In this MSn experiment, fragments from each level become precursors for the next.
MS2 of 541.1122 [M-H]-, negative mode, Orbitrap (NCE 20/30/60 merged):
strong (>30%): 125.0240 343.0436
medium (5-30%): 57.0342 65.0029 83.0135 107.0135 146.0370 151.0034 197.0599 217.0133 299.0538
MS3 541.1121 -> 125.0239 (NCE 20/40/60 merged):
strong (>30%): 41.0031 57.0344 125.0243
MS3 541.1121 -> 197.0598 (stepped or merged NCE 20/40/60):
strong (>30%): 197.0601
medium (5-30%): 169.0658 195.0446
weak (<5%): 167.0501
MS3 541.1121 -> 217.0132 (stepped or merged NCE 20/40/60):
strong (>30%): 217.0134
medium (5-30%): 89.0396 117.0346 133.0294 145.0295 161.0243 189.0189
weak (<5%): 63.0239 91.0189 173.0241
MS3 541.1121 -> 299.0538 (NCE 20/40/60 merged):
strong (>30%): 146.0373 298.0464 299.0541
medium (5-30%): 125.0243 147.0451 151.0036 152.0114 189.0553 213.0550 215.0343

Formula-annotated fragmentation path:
C30H21O10- -(C24H16O7)-> C6H5O3-
C30H21O10- -(C17H12O8)-> C13H9O2-
C30H21O10- -(C19H16O5)-> C11H5O5-
C30H21O10- -(C14H10O4)-> C16H11O6-
{"formula": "C30H22O10", "smiles": "O=C(c1c(O)cc(O)cc1O)C(c1coc2cc(O)cc(O)c2c1=O)C(c1ccc(O)cc1)c1ccc(O)cc1", "name": "Chamaechromone", "main_family": "Thymelaeaceae"}
